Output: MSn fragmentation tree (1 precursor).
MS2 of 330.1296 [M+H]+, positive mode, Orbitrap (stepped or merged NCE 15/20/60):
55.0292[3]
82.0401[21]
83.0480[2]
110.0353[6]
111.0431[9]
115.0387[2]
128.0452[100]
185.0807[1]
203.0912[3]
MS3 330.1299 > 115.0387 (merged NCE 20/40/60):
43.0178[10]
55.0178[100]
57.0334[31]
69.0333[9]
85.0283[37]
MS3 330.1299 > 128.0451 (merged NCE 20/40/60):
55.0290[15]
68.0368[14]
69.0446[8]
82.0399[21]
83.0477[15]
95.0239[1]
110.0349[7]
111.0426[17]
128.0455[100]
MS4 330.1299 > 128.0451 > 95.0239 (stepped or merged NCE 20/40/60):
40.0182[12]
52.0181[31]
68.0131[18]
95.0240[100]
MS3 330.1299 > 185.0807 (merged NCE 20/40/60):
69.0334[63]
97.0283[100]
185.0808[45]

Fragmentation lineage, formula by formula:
C13H20N3O7+ -(C8H13N3O4)-> C5H7O3+
C13H20N3O7+ -(C9H14O5)-> C4H6N3O2+ -(H3NO)-> C4H3N2O+
C13H20N3O7+ -(C4H7N3O3)-> C9H13O4+
Formula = C13H19N3O7
Class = Nucleosides, nucleotides, and analogues > Pyrimidine nucleosides
Smiles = CC(C)C(=O)OCC1OC(n2ccc(NO)nc2=O)C(O)C1O
